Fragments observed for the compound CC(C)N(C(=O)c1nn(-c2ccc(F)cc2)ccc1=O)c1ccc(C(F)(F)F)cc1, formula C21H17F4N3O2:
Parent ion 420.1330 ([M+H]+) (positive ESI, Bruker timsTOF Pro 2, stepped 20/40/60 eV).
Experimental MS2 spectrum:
strong (>30%): 189.0471 420.1338 [C21H18F4N3O2+] 217.0418 [C11H6FN2O2+] 378.0874 [C18H12F4N3O2+] 134.0407
medium (5-30%): 360.0771 [C18H10F4N3O+] 160.0439 161.0515 [C9H6FN2+] 145.0266
CCS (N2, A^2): 185.7
